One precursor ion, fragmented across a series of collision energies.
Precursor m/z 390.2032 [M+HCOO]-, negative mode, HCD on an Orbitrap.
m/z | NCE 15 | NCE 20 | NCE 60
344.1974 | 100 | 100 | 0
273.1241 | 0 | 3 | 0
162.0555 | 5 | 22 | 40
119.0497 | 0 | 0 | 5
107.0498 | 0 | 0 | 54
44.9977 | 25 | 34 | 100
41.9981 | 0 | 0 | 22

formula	C19H27N3O3
smiles	O=C(NCCc1cccc(O)c1)N1CCC(C(=O)N2CCCC2)CC1
